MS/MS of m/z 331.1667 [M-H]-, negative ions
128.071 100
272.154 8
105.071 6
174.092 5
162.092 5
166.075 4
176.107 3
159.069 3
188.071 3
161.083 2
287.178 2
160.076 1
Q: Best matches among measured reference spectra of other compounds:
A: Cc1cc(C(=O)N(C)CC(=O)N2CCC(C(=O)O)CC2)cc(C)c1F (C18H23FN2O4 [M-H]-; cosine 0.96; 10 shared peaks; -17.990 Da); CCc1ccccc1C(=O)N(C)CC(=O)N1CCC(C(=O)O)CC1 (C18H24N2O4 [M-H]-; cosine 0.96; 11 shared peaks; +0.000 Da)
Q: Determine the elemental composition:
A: C18H24N2O4
Q: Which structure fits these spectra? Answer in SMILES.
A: Cc1ccc(C)c(C(=O)N(C)CC(=O)N2CCC(C(=O)O)CC2)c1
Q: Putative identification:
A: 1-{2-[1-(2,5-dimethylphenyl)-N-methylformamido]acetyl}piperidine-4-carboxylic acid
Q: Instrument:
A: Bruker timsTOF Pro 2
Q: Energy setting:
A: 40 eV
Q: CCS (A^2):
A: 185.8
